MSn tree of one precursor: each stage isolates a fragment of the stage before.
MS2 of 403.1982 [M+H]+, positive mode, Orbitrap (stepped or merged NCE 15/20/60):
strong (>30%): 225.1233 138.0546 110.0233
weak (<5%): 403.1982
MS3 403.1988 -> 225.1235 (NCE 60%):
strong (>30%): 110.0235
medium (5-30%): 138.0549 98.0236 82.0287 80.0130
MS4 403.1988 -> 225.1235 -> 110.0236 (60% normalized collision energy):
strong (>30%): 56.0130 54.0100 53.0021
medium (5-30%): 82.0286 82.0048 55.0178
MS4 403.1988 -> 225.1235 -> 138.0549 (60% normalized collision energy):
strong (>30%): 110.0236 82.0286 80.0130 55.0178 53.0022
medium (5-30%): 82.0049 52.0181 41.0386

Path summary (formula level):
C20H27N4O5+ -(C9H10N2O2)-> C11H17N2O3+ -(C6H13NO)-> C5H4NO2+
C20H27N4O5+ -(C9H10N2O2)-> C11H17N2O3+ -(C4H9NO)-> C7H8NO2+
1. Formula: C20H26N4O5
2. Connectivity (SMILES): Cc1cc(N2CC34C=CC(O3)C(C(=O)NCCCN3CCOCC3)C4C2=O)no1
